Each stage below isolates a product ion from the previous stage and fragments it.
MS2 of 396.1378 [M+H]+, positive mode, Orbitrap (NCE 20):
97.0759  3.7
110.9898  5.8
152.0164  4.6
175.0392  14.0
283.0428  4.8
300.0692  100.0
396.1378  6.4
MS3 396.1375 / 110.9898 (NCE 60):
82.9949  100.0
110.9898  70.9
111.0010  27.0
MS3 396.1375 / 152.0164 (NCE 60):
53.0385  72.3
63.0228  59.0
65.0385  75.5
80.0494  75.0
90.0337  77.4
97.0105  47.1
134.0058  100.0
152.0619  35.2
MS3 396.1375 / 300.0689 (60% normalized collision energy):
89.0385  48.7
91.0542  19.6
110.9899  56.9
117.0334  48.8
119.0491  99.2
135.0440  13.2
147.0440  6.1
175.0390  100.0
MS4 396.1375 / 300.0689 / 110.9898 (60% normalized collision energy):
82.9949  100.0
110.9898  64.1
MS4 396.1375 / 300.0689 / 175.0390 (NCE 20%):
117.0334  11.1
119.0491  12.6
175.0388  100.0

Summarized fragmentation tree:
C21H22N3O3S+, minus C14H16N2O2 gives C7H6NOS+
C21H22N3O3S+, minus C5H8N2 gives C16H14NO3S+, minus C6H7NS gives C10H7O3+
Formula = C21H21N3O3S
Smiles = COc1cccc2cc(C(=O)NCC(c3ccsc3)n3nc(C)cc3C)oc12
